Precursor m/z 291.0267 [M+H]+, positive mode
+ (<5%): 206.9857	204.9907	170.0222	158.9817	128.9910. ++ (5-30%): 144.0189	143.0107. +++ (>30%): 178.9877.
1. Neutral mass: 290.0182
2. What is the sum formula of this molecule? C10H6ClF3N4O
3. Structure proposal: O=C(Nc1nnc[nH]1)c1cc(Cl)cc(C(F)(F)F)c1
4. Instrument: Bruker timsTOF Pro 2
5. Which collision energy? 60 eV
